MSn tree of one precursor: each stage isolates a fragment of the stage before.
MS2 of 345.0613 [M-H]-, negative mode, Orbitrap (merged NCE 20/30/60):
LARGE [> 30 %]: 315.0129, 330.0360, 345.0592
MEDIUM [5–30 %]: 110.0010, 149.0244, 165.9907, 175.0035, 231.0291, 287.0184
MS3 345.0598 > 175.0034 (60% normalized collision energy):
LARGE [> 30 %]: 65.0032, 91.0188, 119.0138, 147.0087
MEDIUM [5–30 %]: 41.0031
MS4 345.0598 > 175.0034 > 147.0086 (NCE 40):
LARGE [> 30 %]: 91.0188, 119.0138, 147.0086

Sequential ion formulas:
C17H13O8- -(C8H10O4)-> C9H3O4- -(CO)-> C8H3O3-
Question: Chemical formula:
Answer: C17H14O8
Question: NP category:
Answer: Shikimates and Phenylpropanoids > Flavonoids
Question: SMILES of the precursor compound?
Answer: o1c(-c2ccc(O)c(O)c2)c(OC)c(=O)c2c(O)c(OC)c(O)cc12
Question: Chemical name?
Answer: Axillarin
Question: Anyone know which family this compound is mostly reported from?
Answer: Asteraceae
